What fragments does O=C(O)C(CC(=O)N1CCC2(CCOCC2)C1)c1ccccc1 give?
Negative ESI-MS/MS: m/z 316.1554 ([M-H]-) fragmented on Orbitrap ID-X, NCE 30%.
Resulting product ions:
strong (>30%): 131.0505 272.1666
medium (5-30%): 175.0404 133.0663 110.0977
